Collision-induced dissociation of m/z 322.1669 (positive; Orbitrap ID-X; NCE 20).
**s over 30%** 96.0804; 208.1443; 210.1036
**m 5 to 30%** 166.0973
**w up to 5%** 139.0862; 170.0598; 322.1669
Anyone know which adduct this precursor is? [M+H]+
Which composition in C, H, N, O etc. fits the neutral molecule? C15H20FN5O2
Substructures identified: tertiary amine, piperidine, pyrimidine, aryl fluoride
Which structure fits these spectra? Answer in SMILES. Fc1cnc(OC2CCN(Cc3nc(C(C)C)no3)CC2)nc1
